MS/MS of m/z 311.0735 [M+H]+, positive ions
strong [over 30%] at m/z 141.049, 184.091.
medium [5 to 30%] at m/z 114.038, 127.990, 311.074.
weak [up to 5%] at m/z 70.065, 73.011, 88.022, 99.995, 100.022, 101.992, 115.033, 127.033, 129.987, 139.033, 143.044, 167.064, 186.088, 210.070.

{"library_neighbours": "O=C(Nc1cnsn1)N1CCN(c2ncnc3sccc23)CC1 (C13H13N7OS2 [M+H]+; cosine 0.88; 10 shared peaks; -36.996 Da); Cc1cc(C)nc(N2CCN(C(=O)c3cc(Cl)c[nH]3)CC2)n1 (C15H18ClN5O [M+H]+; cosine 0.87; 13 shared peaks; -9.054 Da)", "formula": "C13H15ClN4OS", "fragments": "184.091 C8H14N3S+, 141.049 C6H9N2S+, 127.990 C5H3ClNO+", "groups": "amide, piperazine, thiazole, aryl chloride", "smiles": "C1CN(C(=O)c2cc(Cl)c[nH]2)CCN1c1nc(C)cs1", "instrument": "Bruker timsTOF Pro 2", "collision_energy": "stepped 20/40/60 eV", "ccs": "174.2"}
